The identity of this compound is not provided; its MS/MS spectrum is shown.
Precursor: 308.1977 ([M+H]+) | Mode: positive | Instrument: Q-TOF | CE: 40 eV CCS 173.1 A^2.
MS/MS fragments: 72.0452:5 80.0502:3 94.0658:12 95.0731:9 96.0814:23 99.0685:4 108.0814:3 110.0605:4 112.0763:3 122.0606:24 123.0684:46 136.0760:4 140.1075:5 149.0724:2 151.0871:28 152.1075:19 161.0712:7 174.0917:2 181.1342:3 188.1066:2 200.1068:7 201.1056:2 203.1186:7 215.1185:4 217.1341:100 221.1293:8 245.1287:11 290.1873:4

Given [M+H]+, one obtains M = 308.1977 - 1.0073 = 307.1904 Da.
14 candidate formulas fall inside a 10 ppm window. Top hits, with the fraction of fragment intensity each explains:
C16H25N3O3 +2.7 ppm, 90%
C10H26N7O2P +6.1 ppm, 79%
C9H22FN9O2 +7.7 ppm, 74%
C11H23F2N7O -9.1 ppm, 73%
Final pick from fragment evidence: C16H25N3O3, at +2.7 ppm, RDBE 6.
Product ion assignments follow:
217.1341 C13H17N2O+, loss of C3H9NO2
152.1075 C9H14NO+, loss of C7H12N2O2
151.0871 C8H11N2O+, loss of C8H15NO2
123.0684 C7H9NO+, loss of C9H17N2O2
122.0606 C7H8NO+, loss of C9H18N2O2
96.0814 C6H10N+, loss of C10H16N2O3
94.0658 C6H8N+, loss of C10H18N2O3
Matched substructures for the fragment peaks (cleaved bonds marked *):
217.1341 *CC1(*)CCCN(Cc2cc(OC)ccn2)C1
123.0684 *Cc1cc(OC)ccn1
122.0606 *Cc1cc(OC)ccn1
94.0658 *Cc1cc(*)ccn1
These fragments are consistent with 2-{3-hydroxy-1-[(4-methoxypyridin-2-yl)methyl]piperidin-3-yl}-N,N-dimethylacetamide, C16H25N3O3 (COc1ccnc(CN2CCCC(O)(CC(=O)N(C)C)C2)c1).
